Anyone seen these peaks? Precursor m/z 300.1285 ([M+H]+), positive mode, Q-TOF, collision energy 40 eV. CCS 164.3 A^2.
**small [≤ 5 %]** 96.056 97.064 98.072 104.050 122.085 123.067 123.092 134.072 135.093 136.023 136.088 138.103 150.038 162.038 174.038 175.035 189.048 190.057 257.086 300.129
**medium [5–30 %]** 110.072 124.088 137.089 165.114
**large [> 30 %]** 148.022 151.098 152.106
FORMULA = C15H17N5S
NAME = 2-({3-ethyl-5H,6H,7H,8H-[1,2,4]triazolo[4,3-a]pyrazin-7-yl}methyl)-1,3-benzothiazole
SMILES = CCc1nnc2n1CCN(Cc1nc3ccccc3s1)C2
